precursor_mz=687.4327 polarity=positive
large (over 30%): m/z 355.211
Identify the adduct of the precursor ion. [2M+Na]+. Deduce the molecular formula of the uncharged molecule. C18H28N4O2. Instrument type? Bruker timsTOF Pro 2. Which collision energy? stepped 20/40/60 eV. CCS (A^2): 285.3.
